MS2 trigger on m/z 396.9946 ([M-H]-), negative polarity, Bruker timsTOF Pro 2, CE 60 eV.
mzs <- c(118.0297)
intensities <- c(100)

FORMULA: C17H11BrN4O3
NAME: 10-bromo-3-(4-methoxyphenyl)-2H,6H,7H-[1,2,4]triazino[2,3-c]quinazoline-2,6-dione
SMILES: COc1ccc(-c2nn3c(=O)[nH]c4ccc(Br)cc4c3nc2=O)cc1
